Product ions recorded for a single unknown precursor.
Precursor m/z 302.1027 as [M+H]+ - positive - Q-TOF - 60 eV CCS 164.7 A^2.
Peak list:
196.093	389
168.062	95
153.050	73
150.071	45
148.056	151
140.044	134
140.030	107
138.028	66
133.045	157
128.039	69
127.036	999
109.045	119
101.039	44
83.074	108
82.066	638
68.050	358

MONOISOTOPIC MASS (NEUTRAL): 301.0948
Can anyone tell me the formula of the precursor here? C14H18F2NO2S+
Which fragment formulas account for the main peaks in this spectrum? 196.093 C11H12F2N+; 133.045 C9H6F+; 127.036 C7H5F2+; 82.066 C5H8N+; 68.050 C4H6N+
Assignment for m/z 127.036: C7H5F2+
How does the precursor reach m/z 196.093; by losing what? C3H6O2S
Do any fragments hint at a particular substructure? 109.045 = fluorobenzyl
What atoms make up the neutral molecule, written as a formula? C14H17F2NO2S
Double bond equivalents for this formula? 6
Please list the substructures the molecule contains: sulfonamide; benzene ring; piperidine; aryl fluoride
Can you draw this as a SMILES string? O=S(=O)(C1CC1)N1CCC(c2c(F)cccc2F)CC1
